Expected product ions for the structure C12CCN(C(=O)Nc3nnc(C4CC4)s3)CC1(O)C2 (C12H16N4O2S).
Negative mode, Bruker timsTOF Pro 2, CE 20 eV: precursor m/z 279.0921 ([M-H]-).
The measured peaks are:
M/Z  relative abundance  label
100.0221  117
135.0567  40  C7H7N2O-
137.0718  137  C7H9N2O-
140.0284  86  C5H6N3S-
179.0698  89
180.0777  1000
212.0494  33
279.0926  926  C12H15N4O2S-
